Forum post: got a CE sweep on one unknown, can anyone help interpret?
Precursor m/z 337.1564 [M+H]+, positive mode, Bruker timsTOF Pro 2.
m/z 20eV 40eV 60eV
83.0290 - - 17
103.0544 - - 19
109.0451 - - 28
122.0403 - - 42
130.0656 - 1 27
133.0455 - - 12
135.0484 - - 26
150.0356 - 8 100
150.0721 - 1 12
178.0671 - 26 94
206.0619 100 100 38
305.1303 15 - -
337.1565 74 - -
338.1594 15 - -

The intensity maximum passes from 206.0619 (C11H9FNO2+) at low energy to 150.0356 (C8H5FNO+) at high energy.
- Annotate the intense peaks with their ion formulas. 305.1303 C16H18FN2O3+, 206.0619 C11H9FNO2+, 178.0671 C10H9FNO+, 150.0721 C9H9FN+, 150.0356 C8H5FNO+, 135.0484 C8H6FN+, 133.0455 C9H6F+, 130.0656 C9H8N+
- Molecular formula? C17H21FN2O4
- Compound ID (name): 1-{4-fluoro-3-[2-(methoxymethyl)morpholine-4-carbonyl]phenyl}pyrrolidin-2-one
- SMILES: COCC1CN(C(=O)c2cc(N3CCCC3=O)ccc2F)CCO1
